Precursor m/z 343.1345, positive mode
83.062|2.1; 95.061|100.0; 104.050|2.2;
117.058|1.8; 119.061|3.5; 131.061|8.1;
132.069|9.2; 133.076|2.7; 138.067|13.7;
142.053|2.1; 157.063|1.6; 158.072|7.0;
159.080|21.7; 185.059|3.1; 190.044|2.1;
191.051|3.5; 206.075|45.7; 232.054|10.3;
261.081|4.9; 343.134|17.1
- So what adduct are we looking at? [M+H]+
- Molecule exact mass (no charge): 342.1263
- Formula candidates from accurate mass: C15H22F4O2S (-1.3 ppm), C16H18N6OS (+2.8 ppm), C18H16F2N4O (-5.8 ppm), C17H19N4O2P (+7.8 ppm), C13H24FO7P (+8.3 ppm); 73 CHNOPSFCl formulas within 10 ppm
- What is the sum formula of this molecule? C16H18N6OS
- Precursor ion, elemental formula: C16H19N6OS+
- Compound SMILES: CSc1cnn(-c2ccccc2)c1NC(=O)NCc1ccnn1C
- Instrument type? Bruker timsTOF Pro 2
- Which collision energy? stepped 20/40/60 eV
- CCS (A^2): 184.6
